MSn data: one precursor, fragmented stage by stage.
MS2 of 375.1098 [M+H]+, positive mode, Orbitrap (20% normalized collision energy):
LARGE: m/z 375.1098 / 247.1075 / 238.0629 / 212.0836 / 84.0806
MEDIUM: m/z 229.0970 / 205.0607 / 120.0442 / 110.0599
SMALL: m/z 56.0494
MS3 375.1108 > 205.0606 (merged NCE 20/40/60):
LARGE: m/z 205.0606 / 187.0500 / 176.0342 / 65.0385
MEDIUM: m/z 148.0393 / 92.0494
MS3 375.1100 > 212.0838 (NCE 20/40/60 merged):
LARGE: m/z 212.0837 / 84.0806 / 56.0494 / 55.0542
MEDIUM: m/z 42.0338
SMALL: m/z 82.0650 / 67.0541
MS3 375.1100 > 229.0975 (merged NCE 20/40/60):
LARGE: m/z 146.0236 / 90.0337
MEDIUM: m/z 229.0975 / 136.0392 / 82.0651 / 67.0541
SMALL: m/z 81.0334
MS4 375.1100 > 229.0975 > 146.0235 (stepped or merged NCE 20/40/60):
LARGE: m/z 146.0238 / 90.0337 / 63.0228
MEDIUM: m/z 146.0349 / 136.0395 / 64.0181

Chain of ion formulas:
C19H20ClN2O4+ -(C9H11ClO)-> C10H9N2O3+
C19H20ClN2O4+ -(C8H5NO3)-> C11H15ClNO+
C19H20ClN2O4+ -(C6H7ClO2)-> C13H13N2O2+ -(C5H9N)-> C8H4NO2+
Question: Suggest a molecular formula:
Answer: C19H19ClN2O4
Question: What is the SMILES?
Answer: O=C(O)c1cccc(NC(=O)N2CCC(Oc3ccccc3Cl)CC2)c1
